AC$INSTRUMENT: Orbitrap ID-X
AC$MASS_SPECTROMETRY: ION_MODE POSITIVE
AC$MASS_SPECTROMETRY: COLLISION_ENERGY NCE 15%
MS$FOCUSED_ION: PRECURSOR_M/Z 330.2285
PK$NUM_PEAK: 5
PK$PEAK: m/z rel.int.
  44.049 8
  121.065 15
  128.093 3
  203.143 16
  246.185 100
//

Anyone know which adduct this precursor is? [M+H]+
Candidate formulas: C18H27N5O (-1.0 ppm), C17H31NO5 (+3.0 ppm), C15H28FN5O2 (-4.5 ppm); 6 CHNOPSFCl formulas within 5 ppm
Molecular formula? C18H27N5O
SMILES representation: COc1ccc(C2(CNC(C)c3nnnn3C)CCCCC2)cc1
